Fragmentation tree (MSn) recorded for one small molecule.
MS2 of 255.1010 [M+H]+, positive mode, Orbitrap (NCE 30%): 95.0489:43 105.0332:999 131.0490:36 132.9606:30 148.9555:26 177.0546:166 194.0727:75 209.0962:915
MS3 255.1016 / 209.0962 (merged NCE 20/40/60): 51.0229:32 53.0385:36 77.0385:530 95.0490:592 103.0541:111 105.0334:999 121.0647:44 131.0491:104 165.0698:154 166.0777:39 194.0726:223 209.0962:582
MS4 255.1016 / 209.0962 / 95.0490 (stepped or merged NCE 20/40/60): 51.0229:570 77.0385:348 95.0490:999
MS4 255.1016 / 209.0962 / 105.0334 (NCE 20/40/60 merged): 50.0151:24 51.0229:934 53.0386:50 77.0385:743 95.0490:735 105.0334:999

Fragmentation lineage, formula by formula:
C16H15O3+, minus CH2O2 gives C15H13O+, minus C8H8 gives C7H5O+
Formula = C16H14O3
Smiles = CC(C(=O)O)c1cccc(C(=O)c2ccccc2)c1
Name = Dexketoprofen
